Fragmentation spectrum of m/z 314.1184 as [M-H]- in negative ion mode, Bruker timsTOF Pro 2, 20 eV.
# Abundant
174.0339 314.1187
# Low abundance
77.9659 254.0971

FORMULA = C13H21N3O4S
SMILES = CCn1cc(S(=O)(=O)NC2(CC(=O)O)CCCCC2)cn1
